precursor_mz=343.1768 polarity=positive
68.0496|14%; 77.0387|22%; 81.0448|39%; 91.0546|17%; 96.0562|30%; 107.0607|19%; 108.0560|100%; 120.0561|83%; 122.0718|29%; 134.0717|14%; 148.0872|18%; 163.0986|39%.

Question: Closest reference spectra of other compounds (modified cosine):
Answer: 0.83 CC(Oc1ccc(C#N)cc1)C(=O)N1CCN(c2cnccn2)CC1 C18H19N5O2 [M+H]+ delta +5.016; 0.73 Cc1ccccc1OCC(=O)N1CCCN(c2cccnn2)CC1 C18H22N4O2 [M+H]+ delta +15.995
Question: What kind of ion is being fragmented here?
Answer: [M+H]+
Question: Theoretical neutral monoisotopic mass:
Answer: 342.1692
Question: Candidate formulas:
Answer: C18H22N4O3 (+1.0 ppm), C11H28ClN6O2P (-1.4 ppm), C11H19FN10O2 (+5.5 ppm), C11H27FN6OS2 (+6.8 ppm); 49 CHNOPSFCl formulas within 10 ppm
Question: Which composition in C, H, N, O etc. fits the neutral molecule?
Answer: C18H22N4O3
Question: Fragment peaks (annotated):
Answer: 163.0986 C8H11N4+, 122.0718 C6H8N3+, 120.0561 C6H6N3+, 108.0560 C5H6N3+, 107.0607 C6H7N2+, 96.0562 C4H6N3+, 81.0448 C4H5N2+, 77.0387 C6H5+
Question: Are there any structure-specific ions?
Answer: 77.0387 = phenyl
Question: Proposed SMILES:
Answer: COc1ccc(OC(C)C(=O)N2CCN(c3cnccn3)CC2)cc1
Question: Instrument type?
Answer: Bruker timsTOF Pro 2
Question: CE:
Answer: 60 eV
Question: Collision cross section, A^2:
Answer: 171.9
